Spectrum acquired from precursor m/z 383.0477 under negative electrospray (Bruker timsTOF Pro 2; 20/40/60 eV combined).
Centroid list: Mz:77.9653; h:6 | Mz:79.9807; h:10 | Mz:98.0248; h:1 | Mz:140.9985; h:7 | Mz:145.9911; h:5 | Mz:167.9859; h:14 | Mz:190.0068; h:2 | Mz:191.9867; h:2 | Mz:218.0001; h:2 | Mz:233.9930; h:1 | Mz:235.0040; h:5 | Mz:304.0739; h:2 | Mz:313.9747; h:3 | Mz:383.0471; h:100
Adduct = [M-H]-
Formula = C16H17ClN2O5S
Name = N-[5-chloro-2-(cyclobutylmethoxy)phenyl]-5-sulfamoylfuran-3-carboxamide
Smiles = NS(=O)(=O)c1cc(C(=O)Nc2cc(Cl)ccc2OCC2CCC2)co1
